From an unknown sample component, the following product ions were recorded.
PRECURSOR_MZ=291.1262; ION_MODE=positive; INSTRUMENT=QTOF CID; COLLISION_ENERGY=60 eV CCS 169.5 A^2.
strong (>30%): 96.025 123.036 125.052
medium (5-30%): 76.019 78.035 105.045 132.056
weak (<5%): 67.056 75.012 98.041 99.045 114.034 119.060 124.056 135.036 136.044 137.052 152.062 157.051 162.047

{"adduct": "[M+H]+", "formula": "C14H15FN4O2", "rdbe": "9", "smiles": "O=C(Nc1cnn(-c2ncccc2F)c1)C1CCOCC1"}
